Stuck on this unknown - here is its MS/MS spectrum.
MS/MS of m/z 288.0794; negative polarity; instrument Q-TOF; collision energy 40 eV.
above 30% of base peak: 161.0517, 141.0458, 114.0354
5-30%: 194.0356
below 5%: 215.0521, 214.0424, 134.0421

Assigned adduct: [M-H]-. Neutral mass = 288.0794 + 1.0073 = 289.0867 Da.
Taking C14H12FN3O3 from the 43 candidates at 10 ppm (+1.4 ppm error, RDBE 10).
Key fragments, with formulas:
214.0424 C11H5FN3O-, loss of C3H6O2
194.0356 C11H4N3O-, loss of C3H7FO2
161.0517 C9H6FN2-, loss of C5H5NO3
141.0458 C9H5N2-, loss of C5H6FNO3
It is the C14H12FN3O3 compound drawn as O=C(NC1(C(=O)O)CC1)c1ccc(-n2cccn2)c(F)c1.
Other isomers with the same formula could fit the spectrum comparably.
